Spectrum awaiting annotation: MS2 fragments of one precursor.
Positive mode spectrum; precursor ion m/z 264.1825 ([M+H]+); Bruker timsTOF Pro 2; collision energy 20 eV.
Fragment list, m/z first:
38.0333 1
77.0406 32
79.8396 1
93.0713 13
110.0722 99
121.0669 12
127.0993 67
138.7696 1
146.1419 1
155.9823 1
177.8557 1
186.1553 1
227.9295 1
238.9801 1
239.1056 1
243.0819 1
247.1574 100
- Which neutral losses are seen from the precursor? H3N (ammonia) to 247.1574
- Composition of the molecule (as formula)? C13H21N5O
- SMILES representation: CCn1ncc(CNC(=O)C2CC3CC(N)C3C2)n1
